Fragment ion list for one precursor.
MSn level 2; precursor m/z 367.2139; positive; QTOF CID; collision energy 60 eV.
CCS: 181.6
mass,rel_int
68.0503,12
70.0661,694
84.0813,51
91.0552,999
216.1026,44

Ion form [M+H]+; neutral M computed as 367.2139 - 1.0073 = 366.2066.
Of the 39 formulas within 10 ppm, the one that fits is C21H26N4O2 (+2.9 ppm, RDBE 11).
Given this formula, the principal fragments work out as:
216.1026 C13H14NO2+, loss of C8H13N3
91.0552 C7H7+, loss of C14H20N4O2; benzyl/tropylium
84.0813 C5H10N+, loss of C16H17N3O2; tetrahydropyridinium (piperidine type)
70.0661 C4H8N+, loss of C17H19N3O2; pyrrolinium (proline/pyrrolidine immonium)
Identity: 2-phenyl-1-{2-[4-(1H-pyrazol-1-yl)piperidine-1-carbonyl]pyrrolidin-1-yl}ethan-1-one, C21H26N4O2, structure O=C(C1CCCN1C(=O)Cc1ccccc1)N1CCC(n2cccn2)CC1.
